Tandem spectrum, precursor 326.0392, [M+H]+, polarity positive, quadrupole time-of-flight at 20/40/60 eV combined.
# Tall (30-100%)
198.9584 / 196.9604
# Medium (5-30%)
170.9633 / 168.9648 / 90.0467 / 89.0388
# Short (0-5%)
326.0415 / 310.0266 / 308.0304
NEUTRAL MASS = 325.0314
PRECURSOR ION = C14H17BrNO3+
FRAGMENTS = 308.0304 C14H15BrNO2+; 196.9604 C8H6BrO+; 168.9648 C7H6Br+; 90.0467 C7H6+; 89.0388 C7H5+
NEUTRAL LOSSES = H2O (water) to 308.0304
FORMULA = C14H16BrNO3
RDBE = 7
GROUPS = carboxylic acid; amide; benzene ring; aryl bromide
SMILES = Cc1ccc(C(=O)N(C)C2CC(C(=O)O)C2)c(Br)c1
NAME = (1s,3s)-3-(N-methyl-2-bromo-4-methylbenzamido)cyclobutane-1-carboxylic acid
